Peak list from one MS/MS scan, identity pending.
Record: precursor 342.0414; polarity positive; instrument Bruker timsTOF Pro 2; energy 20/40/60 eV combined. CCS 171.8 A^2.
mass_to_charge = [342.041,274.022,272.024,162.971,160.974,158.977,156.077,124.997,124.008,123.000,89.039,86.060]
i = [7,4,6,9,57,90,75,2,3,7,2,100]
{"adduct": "[M+H]+", "formula": "C14H13Cl2N3O3", "smiles": "O=C(Cc1ccc(Cl)cc1Cl)N1CCOCC1c1ncon1"}
